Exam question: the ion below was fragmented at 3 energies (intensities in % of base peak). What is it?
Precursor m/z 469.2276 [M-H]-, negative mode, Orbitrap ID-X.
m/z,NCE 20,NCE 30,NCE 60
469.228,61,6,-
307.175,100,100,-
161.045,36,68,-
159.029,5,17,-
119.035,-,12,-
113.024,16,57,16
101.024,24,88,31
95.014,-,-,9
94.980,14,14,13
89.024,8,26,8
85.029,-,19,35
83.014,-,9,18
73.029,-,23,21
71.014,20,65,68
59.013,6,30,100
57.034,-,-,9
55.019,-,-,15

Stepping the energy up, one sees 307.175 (C14H27O7-) lose its lead to 59.013 (C2H3O2-).
1. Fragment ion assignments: 307.175 C14H27O7-, 161.045 C6H9O5-, 159.029 C6H7O5-, 119.035 C4H7O4-, 113.024 C5H5O3-, 101.024 C4H5O3-, 89.024 C3H5O3-, 85.029 C4H5O2-
2. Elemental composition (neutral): C20H38O12
3. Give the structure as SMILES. CC(C)CCC(O)CCOC1OC(CO)C(O)C(O)C1OC1OC(CO)C(O)C(O)C1O
